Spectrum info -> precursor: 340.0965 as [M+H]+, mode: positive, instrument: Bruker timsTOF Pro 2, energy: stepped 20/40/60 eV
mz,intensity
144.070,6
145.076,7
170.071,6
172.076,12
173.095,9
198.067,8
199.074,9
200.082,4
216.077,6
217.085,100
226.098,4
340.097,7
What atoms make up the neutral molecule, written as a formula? C14H17N3O5S. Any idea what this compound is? 3-[4-(2-methoxyethanesulfonamido)phenyl]-1-methyl-1H-pyrazole-4-carboxylic acid. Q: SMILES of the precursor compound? COCCS(=O)(=O)Nc1ccc(-c2nn(C)cc2C(=O)O)cc1.
